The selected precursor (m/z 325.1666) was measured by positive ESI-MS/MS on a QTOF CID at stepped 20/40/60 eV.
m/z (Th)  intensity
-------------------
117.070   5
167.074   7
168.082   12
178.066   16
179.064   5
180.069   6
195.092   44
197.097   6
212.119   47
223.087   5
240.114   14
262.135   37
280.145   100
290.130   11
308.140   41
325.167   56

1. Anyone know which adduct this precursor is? [M+H]+
2. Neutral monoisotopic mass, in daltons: 324.1586
3. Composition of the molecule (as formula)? C18H20N4O2
4. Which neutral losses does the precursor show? CH3NO (formamide (or NH3 + CO)) to 280.145
5. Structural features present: amide; primary amine; benzene ring; pyridine
6. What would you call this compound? N-{5-[2-amino-2-(2-methylphenyl)acetamido]pyridin-2-yl}cyclopropanecarboxamide
7. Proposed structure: O=C(Nc1ccc(NC(=O)C2CC2)nc1)C(N)c1ccccc1C
